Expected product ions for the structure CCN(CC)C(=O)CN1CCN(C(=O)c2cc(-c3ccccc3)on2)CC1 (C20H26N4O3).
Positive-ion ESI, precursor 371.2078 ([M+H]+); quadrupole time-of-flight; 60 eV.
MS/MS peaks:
**+++ > 30 %** 172.040 [C10H6NO2+], 105.034, 171.056 [C10H7N2O+]
**++ 5–30 %** 116.050 [C8H6N+], 215.083 [C12H11N2O2+], 77.039 [C6H5+], 241.098 [C14H13N2O2+], 98.084 [C5H10N2+], 143.063 [C9H7N2+], 184.076, 128.050 [C9H6N+], 170.060, 144.045 [C9H6NO+]
**+ ≤ 5 %** 97.077 [C5H9N2+], 125.071 [C6H9N2O+], 213.102 [C13H13N2O+], 169.077 [C11H9N2+], 83.061 [C4H7N2+]
CCS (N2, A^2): 199.7
